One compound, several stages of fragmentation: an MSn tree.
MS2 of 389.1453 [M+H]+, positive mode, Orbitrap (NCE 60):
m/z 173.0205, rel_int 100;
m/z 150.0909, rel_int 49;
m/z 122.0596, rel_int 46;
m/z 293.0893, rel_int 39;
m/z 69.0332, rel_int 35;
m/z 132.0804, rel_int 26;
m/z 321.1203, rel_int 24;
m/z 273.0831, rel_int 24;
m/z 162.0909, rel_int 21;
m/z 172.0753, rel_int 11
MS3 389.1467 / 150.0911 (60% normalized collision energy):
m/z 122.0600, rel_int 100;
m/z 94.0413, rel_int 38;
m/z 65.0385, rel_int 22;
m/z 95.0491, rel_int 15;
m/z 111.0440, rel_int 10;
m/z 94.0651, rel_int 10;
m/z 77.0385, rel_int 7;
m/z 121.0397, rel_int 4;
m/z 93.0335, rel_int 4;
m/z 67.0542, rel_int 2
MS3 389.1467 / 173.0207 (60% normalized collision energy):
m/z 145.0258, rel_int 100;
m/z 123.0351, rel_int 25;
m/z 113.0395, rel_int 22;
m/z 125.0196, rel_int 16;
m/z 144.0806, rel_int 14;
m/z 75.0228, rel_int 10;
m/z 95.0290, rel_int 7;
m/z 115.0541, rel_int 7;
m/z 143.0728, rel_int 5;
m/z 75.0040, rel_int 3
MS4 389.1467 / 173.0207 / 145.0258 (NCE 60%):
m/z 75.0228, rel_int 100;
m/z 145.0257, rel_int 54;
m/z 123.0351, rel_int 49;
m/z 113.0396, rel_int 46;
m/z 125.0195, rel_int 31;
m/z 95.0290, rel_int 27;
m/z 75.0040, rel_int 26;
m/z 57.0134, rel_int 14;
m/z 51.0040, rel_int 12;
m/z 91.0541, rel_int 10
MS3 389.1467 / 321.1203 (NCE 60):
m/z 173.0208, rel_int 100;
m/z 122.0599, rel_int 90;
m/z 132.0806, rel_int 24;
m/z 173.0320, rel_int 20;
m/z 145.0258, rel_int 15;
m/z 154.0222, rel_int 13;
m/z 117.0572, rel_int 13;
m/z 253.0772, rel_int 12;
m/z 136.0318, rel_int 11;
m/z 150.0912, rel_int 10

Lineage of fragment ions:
C21H20F3N2O2+, minus C13H16N2O gives C8H4F3O+, minus CO gives C7H4F3+
C21H20F3N2O2+, minus CH5FO2 gives C20H15F2N2+
Write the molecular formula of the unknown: C21H19F3N2O2. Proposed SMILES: O=C(Nc1ccc2c(c1)N(C(=O)C1CC1)CCC2)c1ccc(C(F)(F)F)cc1.
